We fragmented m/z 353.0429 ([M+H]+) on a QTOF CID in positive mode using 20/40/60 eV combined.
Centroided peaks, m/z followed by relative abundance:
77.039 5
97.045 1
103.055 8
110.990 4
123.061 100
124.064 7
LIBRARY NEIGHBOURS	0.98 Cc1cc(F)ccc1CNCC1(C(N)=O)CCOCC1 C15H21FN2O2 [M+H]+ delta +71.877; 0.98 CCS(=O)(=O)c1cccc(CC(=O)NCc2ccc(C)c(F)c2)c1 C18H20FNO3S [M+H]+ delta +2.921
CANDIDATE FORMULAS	C15H13FN2O3S2 (+1.3 ppm), C10H6ClFN10O2 (+2.4 ppm), C10H14ClFN6OS2 (+3.7 ppm), C16H6F2N6S (+3.8 ppm), C12H12ClF3N4OS (-4.6 ppm); 154 CHNOPSFCl formulas within 10 ppm
FORMULA	C15H13FN2O3S2
RDBE	10
SMILES	c1(F)ccc(CS(=O)(=O)Cc2noc(-c3ccsc3)n2)c(C)c1
